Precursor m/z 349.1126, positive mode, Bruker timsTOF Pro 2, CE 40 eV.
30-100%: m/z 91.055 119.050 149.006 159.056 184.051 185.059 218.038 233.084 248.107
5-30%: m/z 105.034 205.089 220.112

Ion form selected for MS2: [M+H]+. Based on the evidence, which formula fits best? C19H16N4OS. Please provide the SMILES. c1nnc(SCc2ccccc2C(=O)N(C)c2cccc(C#C)c2)[nH]1. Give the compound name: N-(3-ethynylphenyl)-N-methyl-2-[(4H-1,2,4-triazol-3-ylsulfanyl)methyl]benzamide.
